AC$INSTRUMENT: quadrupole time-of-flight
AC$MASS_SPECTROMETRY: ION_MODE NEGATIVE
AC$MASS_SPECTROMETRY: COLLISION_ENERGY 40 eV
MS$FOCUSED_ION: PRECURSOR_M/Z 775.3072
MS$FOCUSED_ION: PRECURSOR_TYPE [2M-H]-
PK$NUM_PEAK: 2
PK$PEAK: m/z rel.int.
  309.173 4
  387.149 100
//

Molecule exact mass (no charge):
388.1569
Suggest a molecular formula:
C19H24N4O3S
Parent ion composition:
C38H47N8O6S2-
Note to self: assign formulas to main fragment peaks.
309.173 C18H21N4O-
SMILES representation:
CS(=O)(=O)N1CCC(C(=O)Nc2c3c(nn2-c2ccccc2)CCC3)CC1
